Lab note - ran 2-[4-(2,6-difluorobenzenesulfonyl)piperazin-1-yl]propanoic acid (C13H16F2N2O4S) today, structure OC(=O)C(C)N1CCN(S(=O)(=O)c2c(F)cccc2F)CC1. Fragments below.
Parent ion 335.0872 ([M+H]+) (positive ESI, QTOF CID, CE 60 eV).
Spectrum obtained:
ms2 <- data.frame(mass = c(70.067, 72.082, 83.061, 84.070, 84.082, 88.077, 97.077, 98.085, 99.093, 111.093, 113.108, 116.072),
  intensity = c(0.05, 0.08, 0.03, 0.06, 0.26, 0.10, 0.10, 0.07, 0.04, 0.03, 1.00, 0.03),
  ann = c("C4H8N+", "C4H10N+", "C4H7N2+", "C4H8N2+", "C5H10N+", "C4H10NO+", "C5H9N2+", "C5H10N2+", "C5H11N2+", "C6H11N2+", "C6H13N2+", "C5H10NO2+"))
